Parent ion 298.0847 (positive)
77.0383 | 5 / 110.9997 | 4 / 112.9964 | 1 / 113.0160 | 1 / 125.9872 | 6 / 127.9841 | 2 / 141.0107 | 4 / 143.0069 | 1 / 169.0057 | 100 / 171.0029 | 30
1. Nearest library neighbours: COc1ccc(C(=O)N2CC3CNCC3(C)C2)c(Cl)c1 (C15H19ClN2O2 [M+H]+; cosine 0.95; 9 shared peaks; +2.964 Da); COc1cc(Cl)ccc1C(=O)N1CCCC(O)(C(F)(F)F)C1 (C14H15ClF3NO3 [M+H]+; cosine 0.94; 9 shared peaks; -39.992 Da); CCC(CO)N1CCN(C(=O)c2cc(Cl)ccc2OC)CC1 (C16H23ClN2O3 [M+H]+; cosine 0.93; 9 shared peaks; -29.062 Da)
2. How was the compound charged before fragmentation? [M+H]+
3. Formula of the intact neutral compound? C14H16ClNO4
4. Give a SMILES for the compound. COc1ccc(C(=O)N2CCC(C(=O)O)CC2)c(Cl)c1
5. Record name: 1-(2-chloro-4-methoxybenzoyl)piperidine-4-carboxylic acid
6. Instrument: Bruker timsTOF Pro 2
7. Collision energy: 40 eV
8. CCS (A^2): 164.3
